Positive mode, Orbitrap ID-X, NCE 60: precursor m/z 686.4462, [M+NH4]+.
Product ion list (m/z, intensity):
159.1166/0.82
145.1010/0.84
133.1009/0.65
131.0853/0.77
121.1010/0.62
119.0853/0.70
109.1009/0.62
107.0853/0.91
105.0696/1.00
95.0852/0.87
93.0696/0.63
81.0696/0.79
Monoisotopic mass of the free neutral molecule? 668.4136
Best-matching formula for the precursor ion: C36H64NO11+
Formula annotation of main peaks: 107.0853 C8H11+; 105.0696 C8H9+; 95.0852 C7H11+
Which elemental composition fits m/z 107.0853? C8H11+
Seeing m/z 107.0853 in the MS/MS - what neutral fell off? C28H53NO11
Which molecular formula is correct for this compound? C36H60O11
Calc. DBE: 7
Compound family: Terpene glycosides
Functional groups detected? ester; alcohol; glycoside; steroid-type tetracycle
What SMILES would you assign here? O=C(OC1OC(CO)C(O)C(O)C1O)C1(C)C(O)CC(O)C23CC24CCC2(C)C(C(C)CCC(O)C(C)(C)O)CCC2(C)C4CCC13
